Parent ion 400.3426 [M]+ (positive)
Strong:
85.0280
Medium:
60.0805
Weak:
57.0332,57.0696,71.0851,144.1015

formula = C23H46NO4+
class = Fatty Acyls / Fatty acid esters
np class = Fatty acids > Fatty esters
smiles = CCCCCCCCCCCCCCCC(=O)OC(CC(=O)O)C[N+](C)(C)C
name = Palmitoylcarnitine
reported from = Homo sapiens
instrument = Orbitrap ID-X
collision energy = 60% (normalized)
